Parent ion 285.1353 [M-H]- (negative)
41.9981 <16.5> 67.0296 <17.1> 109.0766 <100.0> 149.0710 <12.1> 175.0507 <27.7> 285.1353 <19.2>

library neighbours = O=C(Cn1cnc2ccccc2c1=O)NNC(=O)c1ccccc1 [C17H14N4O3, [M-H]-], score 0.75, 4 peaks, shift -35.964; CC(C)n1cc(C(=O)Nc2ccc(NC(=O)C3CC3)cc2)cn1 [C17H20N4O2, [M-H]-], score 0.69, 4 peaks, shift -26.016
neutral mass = 286.1430
formula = C15H18N4O2
fragments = 175.0507 C9H7N2O2-; 109.0766 C6H9N2-; 67.0296 C3H3N2-
diagnostic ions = 41.9981 = cyanate
smiles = Cc1ccc(C(N)=O)cc1NC(=O)c1cnn(C(C)C)c1
instrument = Orbitrap ID-X
collision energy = 30% (normalized)
